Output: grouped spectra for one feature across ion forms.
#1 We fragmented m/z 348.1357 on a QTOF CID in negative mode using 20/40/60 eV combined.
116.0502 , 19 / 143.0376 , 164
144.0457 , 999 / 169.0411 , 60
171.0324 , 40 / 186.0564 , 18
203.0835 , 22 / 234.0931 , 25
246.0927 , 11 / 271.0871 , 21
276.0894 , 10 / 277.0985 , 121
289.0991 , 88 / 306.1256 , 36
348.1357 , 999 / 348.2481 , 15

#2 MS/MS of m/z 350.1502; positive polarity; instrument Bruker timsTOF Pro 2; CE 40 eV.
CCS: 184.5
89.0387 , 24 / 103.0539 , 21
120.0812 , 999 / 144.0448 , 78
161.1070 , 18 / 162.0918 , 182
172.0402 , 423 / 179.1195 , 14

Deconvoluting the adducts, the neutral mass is 349.1430 from 348.1357 as [M-H]-; 349.1429 from 350.1502 as [M+H]+.
What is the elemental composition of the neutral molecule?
C20H19N3O3
Give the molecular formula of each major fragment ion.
from the [M+H]+ precursor, 172.0402 C10H6NO2+, 162.0918 C10H12NO+, 144.0448 C9H6NO+, 120.0812 C8H10N+
Any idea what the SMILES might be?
c1(C(CNC(C)=O)NC(=O)c2c[nH]c(=O)c3ccccc23)ccccc1
